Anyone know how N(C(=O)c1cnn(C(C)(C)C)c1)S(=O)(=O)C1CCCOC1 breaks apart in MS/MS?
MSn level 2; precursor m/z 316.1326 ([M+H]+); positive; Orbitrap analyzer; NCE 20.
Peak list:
95.0239:100;151.0866:28;260.0701:13;57.0699:7
